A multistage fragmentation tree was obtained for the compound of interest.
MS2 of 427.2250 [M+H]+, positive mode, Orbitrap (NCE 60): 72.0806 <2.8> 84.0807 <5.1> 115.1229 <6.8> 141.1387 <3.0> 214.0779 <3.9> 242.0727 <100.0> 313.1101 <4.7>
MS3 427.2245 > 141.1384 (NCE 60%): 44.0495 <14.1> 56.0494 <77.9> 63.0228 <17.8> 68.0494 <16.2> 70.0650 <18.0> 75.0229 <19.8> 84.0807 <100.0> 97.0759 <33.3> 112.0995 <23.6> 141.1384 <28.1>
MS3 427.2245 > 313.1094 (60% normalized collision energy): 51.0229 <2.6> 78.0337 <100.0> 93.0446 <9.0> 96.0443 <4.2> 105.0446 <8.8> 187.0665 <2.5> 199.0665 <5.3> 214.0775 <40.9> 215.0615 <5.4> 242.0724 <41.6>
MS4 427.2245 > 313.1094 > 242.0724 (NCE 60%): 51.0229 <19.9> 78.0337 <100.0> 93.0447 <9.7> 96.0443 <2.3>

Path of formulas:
C22H28FN6O2+ -(C14H11FN4O2)-> C8H17N2+
C22H28FN6O2+ -(C6H14N2)-> C16H14FN4O2+ -(C3H5NO)-> C13H9FN3O+
Formula: C22H27FN6O2
Smiles: CCN1CCN(CCNC(=O)Cn2c(=O)n(-c3ccc(F)cc3)c3ncccc32)CC1
Name: N-[2-(4-ETHYLPIPERAZIN-1-YL)ETHYL]-2-[3-(4-FLUOROPHENYL)-2-OXO-1H,2H,3H-IMIDAZO[4,5-B]PYRIDIN-1-YL]ACETAMIDE
